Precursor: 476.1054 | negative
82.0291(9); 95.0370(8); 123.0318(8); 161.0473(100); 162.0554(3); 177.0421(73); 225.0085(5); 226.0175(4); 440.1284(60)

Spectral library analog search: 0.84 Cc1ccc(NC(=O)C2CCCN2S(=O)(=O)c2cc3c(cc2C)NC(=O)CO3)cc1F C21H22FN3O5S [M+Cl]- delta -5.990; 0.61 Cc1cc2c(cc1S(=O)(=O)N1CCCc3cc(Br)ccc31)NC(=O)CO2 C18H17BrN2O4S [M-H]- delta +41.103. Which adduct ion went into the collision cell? [M+Cl]-. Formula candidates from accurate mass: C22H23N3O5S (+0.4 ppm), C19H25Cl2F4N3 (-0.4 ppm), C15H23N9O3S2 (-1.2 ppm), C18H26ClF2NO7 (-1.3 ppm), C15H25F5NO6P (+4.6 ppm); 115 CHNOPSFCl formulas within 5 ppm. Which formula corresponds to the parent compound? C22H23N3O5S. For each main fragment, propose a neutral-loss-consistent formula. 440.1284 C22H22N3O5S-; 162.0554 C9H8NO2-. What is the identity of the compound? 7-{[2-(2,3-DIHYDRO-1H-INDOLE-1-CARBONYL)PYRROLIDIN-1-YL]SULFONYL}-6-METHYL-3,4-DIHYDRO-2H-1,4-BENZOXAZIN-3-ONE. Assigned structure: Cc1cc2c(cc1S(=O)(=O)N1CCCC1C(=O)N1CCc3ccccc31)OCC(=O)N2. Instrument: Orbitrap ID-X. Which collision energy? merged NCE 15/20/60.
